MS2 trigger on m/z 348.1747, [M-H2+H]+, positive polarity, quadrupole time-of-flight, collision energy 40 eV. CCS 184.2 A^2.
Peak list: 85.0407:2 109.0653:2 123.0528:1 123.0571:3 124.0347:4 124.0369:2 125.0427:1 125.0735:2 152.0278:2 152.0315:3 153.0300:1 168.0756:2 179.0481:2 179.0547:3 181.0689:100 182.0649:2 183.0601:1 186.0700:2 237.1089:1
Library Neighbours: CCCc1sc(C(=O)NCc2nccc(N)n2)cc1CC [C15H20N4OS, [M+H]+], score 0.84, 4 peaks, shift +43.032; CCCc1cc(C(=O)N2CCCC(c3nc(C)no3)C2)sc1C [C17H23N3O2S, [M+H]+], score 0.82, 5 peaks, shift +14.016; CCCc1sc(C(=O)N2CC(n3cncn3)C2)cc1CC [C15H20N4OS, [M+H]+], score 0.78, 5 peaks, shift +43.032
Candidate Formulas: C18H27N3O2S (+1.9 ppm), C13H22F3N7O (-2.1 ppm), C18H24FN3O3 (+8.3 ppm), C15H29Cl2N5 (+8.8 ppm); 39 CHNOPSFCl formulas within 10 ppm
Formula: C18H27N3O2S
Fragments: 181.0689 C10H13OS+; 124.0347 C7H8S+
Smiles: C(C)Cc1sc(C(=O)N2CCC(N3CCNC3=O)CC2)cc1CC
